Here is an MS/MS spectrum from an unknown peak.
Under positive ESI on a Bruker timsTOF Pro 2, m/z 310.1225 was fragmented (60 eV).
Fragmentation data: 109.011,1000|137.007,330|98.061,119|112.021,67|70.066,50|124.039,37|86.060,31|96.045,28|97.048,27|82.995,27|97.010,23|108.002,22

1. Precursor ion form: [M+H]+
2. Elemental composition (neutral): C14H19N3O3S
3. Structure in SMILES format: C(C)(=O)NC(CC(=O)N1CCC(C(N)=O)C1)c1cccs1
